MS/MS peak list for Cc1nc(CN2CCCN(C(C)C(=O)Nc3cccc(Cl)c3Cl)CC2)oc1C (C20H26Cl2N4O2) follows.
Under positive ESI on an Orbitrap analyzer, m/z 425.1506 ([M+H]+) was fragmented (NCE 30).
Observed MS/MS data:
| M/Z | Abundance | assignment |
| :--- | :--- | :--- |
| 58.0650 | 4 | C3H8N+ |
| 70.0649 | 4 | C4H8N+ |
| 84.0807 | 5 | C5H10N+ |
| 96.0805 | 8 | C6H10N+ |
| 99.0914 | 6 | C5H11N2+ |
| 110.0599 | 24 | C6H8NO+ |
| 112.0993 | 27 | C6H12N2+ |
| 113.1072 | 3 | C6H13N2+ |
| 126.1149 | 9 | C7H14N2+ |
| 127.1227 | 12 | C7H15N2+ |
| 139.1228 | 24 | C8H15N2+ |
| 167.1175 | 5 | C9H15N2O+ |
| 236.1757 | 76 | C13H22N3O+ |
| 254.0132 | 29 | C12H10Cl2NO+ |
| 259.0400 | 7 | C11H13Cl2N2O+ |
| 271.0405 | 4 | C12H13Cl2N2O+ |
| 316.0975 | 7 | C14H20Cl2N3O+ |
| 328.0976 | 100 | C15H20Cl2N3O+ |
| 347.1186 | 10 |  |
| 425.1498 | 20 | C20H27Cl2N4O2+ |
